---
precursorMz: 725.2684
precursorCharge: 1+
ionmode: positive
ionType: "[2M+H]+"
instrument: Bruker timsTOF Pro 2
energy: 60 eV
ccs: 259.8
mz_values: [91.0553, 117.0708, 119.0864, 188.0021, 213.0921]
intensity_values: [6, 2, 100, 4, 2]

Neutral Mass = 362.1300
Formula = C18H22N2O4S
Fragments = 188.0021 C6H6NO4S+, 119.0864 C9H11+, 91.0553 C7H7+
Diagnostic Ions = 91.0553 = benzyl/tropylium
Groups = amide; sulfonamide; benzene ring; furan
Smiles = O=S(=O)(NC)c1cc(C(=O)N(Cc2ccc(CC)cc2)C2CC2)co1
